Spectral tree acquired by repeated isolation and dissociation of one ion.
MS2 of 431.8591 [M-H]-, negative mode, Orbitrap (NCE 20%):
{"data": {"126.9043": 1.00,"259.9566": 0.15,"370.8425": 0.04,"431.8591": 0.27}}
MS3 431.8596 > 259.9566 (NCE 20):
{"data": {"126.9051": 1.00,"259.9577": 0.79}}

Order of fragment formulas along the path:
C9H8I2NO3- -(CHIO2)-> C8H7INO-
Proposed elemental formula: C9H9I2NO3. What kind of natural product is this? Amino acids and Peptides; Small peptides. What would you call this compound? 3,5-Diiodo-L-tyrosine. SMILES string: NC(Cc1cc(I)c(O)c(I)c1)C(=O)O. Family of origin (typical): Hominidae.
